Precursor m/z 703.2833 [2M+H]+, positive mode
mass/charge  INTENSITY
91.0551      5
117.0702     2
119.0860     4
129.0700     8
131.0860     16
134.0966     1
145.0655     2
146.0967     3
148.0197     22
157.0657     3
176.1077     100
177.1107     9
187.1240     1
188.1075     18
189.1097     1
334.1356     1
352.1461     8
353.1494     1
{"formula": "C20H18FN3O2", "smiles": "CN1C(=O)CC(CNC(=O)c2ccc(F)c(C#N)c2)C1c1ccccc1", "instrument": "Bruker timsTOF Pro 2", "collision_energy": "60 eV", "ccs": "256.7"}
